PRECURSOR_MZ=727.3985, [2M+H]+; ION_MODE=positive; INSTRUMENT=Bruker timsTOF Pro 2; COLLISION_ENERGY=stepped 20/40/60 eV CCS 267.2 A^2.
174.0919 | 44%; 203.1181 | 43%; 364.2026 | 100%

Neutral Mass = 363.1947
Formula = C22H25N3O2
Fragments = 364.2026 C22H26N3O2+; 203.1181 C12H15N2O+; 174.0919 C11H12NO+
Smiles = CN1C(=O)CCc2cc(CNc3cccc(N4CCCCC4=O)c3)ccc21
Name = 1-methyl-6-({[3-(2-oxopiperidin-1-yl)phenyl]amino}methyl)-1,2,3,4-tetrahydroquinolin-2-one
